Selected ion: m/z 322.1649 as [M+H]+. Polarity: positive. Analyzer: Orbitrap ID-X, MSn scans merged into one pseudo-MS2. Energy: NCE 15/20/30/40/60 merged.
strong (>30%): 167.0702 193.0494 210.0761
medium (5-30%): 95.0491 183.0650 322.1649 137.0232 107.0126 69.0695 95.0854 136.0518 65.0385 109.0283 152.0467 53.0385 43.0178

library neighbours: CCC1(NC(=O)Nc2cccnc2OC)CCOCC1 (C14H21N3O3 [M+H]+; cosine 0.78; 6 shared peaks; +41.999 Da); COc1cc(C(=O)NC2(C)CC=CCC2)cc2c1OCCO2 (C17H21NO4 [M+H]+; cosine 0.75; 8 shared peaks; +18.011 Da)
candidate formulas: C17H23NO5 (0.0 ppm), C13H19F4N5 (-0.1 ppm), C18H27NS2 (-2.7 ppm), C10H20FN7O4 (+4.8 ppm); 13 CHNOPSFCl formulas within 5 ppm
formula: C17H23NO5
fragments: 210.0761 C10H12NO4+; 193.0494 C10H9O4+; 167.0702 C9H11O3+
smiles: COc1cc(C(=O)NC2CCOC(C)(C)C2)cc2c1OCCO2
